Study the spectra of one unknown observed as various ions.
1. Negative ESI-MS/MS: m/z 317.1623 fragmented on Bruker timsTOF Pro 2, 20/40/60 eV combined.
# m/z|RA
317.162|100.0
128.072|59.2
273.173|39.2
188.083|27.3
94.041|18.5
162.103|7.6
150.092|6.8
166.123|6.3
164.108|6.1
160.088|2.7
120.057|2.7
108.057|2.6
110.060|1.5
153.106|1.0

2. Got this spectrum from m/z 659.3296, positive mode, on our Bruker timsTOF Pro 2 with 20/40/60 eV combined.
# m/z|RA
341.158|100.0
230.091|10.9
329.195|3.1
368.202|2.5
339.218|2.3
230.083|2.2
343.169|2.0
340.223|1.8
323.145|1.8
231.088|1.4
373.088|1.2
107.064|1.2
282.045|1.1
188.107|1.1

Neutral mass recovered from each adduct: 318.1696 from 317.1623 as [M-H]-; 318.1702 from 659.3296 as [2M+Na]+.
Formula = C16H22N4O3
Fragments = from the [2M+Na]+ precursor, 341.158 C16H22N4NaO3+, 230.091 C12H12N3O2+
Smiles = C1CC(C(=O)N2CCCCC2C(=O)O)CCN1c1cnccn1
Name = (2R)-1-[1-(pyrazin-2-yl)piperidine-4-carbonyl]piperidine-2-carboxylic acid
